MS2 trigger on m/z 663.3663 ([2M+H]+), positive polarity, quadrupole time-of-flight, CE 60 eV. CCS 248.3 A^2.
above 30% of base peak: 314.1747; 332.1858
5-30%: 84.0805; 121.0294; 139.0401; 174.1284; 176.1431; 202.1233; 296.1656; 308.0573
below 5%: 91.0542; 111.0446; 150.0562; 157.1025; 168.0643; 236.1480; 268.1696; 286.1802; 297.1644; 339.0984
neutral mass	331.1784
precursor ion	C38H51N2O8+
fragments	332.1858 C19H26NO4+, 314.1747 C19H24NO3+, 174.1284 C12H16N+
diagnostic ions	91.0542 = benzyl/tropylium; 84.0805 = tetrahydropyridinium (piperidine type)
formula	C19H25NO4
rdbe	8
groups	amide; alcohol; benzene ring; piperidine
smiles	O=C(C1=CC(O)C(O)C(O)C1)N1CCCCC1Cc1ccccc1
